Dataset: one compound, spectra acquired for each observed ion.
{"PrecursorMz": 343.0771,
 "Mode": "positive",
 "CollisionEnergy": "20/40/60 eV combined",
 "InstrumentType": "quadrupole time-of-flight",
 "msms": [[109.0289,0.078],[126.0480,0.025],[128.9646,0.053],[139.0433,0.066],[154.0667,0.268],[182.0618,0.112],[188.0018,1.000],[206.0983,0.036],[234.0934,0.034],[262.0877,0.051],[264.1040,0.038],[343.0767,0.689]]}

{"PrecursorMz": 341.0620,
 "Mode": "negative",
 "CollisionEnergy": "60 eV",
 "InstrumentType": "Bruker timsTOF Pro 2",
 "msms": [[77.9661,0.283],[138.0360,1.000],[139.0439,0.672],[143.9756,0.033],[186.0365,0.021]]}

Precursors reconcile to 342.0698 from 343.0771 as [M+H]+, 342.0693 from 341.0620 as [M-H]-.
- Give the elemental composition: C14H15FN2O5S
- Annotated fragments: from the [M-H]- precursor, 143.9756 C4H2NO3S-, 138.0360 C7H5FNO-, 77.9661 NO2S-
- What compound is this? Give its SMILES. COc1ccc(N(C)C(=O)c2cc(S(N)(=O)=O)oc2C)cc1F
- Chemical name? N-(3-fluoro-4-methoxyphenyl)-N,2-dimethyl-5-sulfamoylfuran-3-carboxamide
